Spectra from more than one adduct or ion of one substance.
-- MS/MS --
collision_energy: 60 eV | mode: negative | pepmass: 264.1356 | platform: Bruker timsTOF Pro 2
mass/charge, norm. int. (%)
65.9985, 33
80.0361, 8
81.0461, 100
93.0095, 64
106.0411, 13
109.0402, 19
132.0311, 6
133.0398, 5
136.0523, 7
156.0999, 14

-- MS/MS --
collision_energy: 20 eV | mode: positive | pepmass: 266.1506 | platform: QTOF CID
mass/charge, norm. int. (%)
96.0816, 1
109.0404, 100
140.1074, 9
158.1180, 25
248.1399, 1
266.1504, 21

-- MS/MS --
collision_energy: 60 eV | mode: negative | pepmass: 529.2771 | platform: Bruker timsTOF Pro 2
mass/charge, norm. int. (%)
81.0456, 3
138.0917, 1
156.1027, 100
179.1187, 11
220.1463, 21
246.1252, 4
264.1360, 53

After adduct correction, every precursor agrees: 265.1429 from 264.1356 as [M-H]-; 265.1433 from 266.1506 as [M+H]+; 265.1422 from 529.2771 as [2M-H]-.
{"formula": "C13H19N3O3", "fragments": "from the [M-H]- precursor, 156.0999 C8H14NO2-; 109.0402 C5H5N2O-; 106.0411 C5H4N3-; 93.0095 C4HN2O-; 81.0461 C4H5N2-", "smiles": "Cc1[nH]ncc1C(=O)N1CCCC(CCC(=O)O)C1"}
